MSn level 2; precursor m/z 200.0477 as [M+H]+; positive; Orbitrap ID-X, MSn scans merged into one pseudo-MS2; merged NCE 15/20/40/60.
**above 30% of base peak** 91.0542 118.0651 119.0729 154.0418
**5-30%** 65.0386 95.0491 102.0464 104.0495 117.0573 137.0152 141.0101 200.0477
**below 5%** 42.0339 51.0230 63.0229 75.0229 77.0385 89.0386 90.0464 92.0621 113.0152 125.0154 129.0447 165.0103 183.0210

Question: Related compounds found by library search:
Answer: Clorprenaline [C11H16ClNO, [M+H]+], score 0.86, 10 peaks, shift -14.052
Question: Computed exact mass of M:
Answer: 199.0400
Question: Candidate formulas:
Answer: C9H10ClNO2 (+2.1 ppm), C5H11FNO4P (-2.8 ppm), C8H10NO3P (+3.0 ppm), C6H11ClFNO3 (-3.6 ppm)
Question: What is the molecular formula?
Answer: C9H10ClNO2
Question: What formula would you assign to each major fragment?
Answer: 165.0103 C9H6ClO+, 154.0418 C8H9ClN+, 137.0152 C8H6Cl+, 119.0729 C8H9N+, 118.0651 C8H8N+, 117.0573 C8H7N+, 102.0464 C8H6+, 91.0542 C7H7+
Question: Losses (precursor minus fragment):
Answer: CH2O2 (formic acid (or H2O + CO)) to 154.0418
Question: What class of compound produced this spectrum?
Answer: Amino acids, peptides, and analogues
Question: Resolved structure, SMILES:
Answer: c1cc(Cl)ccc1CC(N)C(=O)O
Question: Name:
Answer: Fenclonine
